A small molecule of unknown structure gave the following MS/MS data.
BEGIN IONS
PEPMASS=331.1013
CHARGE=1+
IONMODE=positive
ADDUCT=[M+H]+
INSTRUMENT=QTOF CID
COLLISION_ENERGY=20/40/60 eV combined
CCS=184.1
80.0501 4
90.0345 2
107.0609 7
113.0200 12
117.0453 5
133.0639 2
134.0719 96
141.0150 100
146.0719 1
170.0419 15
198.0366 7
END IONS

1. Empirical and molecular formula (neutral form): C16H12F2N4O2
2. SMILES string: n1[nH]cc2ccc(NC(=O)CNC(=O)c3ccc(F)cc3F)cc12
